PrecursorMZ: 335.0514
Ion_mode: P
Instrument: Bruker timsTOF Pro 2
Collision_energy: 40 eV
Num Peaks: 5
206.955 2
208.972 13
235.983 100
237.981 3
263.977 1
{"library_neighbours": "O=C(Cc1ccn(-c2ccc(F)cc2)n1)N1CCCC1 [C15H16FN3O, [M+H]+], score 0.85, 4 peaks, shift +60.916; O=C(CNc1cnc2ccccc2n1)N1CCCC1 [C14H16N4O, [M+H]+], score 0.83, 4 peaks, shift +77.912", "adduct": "[M+H]+", "neutral_mass": "334.0429", "formula": "C14H15BrN4O", "fragments": "235.983 C9H7BrN3+, 208.972 C8H6BrN2+", "groups": "amide; pyridine; aryl bromide", "smiles": "C1CC1CNC(=O)CNc1ncc(Br)c2cccnc12"}
